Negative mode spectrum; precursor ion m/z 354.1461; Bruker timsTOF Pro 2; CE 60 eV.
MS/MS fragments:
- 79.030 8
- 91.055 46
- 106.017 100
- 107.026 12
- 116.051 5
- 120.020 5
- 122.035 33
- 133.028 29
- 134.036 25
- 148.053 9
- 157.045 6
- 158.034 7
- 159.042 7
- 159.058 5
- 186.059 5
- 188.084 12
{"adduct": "[M-H]-", "formula": "C19H21N3O4", "smiles": "O=C(O)c1cnc(C(=O)N2CCC(OCCc3ccccc3)CC2)cn1", "name": "5-[4-(2-phenylethoxy)piperidine-1-carbonyl]pyrazine-2-carboxylic acid"}
